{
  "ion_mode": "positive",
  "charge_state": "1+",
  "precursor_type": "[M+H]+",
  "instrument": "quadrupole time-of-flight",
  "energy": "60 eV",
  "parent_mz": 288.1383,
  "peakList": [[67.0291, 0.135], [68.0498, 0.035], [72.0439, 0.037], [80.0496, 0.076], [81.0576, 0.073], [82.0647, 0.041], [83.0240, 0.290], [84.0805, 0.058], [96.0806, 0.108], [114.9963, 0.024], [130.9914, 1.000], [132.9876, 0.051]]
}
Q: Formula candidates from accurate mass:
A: C12H21N3O3S (+2.3 ppm), C17H18FNO2 (-3.9 ppm), C8H20F2N5O2P (-4.3 ppm), C15H17F4N (+4.6 ppm), C7H22ClN7OS (+5.3 ppm); 25 CHNOPSFCl formulas within 10 ppm
Q: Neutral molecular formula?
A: C12H21N3O3S
Q: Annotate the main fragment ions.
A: 130.9914 C3H3N2O2S+; 96.0806 C6H10N+; 84.0805 C5H10N+; 82.0647 C5H8N+; 81.0576 C5H7N+; 80.0496 C5H6N+; 72.0439 C3H6NO+; 67.0291 C3H3N2+
Q: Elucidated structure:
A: CC1CN(S(=O)(=O)c2cnn(C(C)C)c2)CC1CO
Q: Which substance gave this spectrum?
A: [(3S,4S)-4-methyl-1-{[1-(propan-2-yl)-1H-pyrazol-4-yl]sulfonyl}pyrrolidin-3-yl]methanol
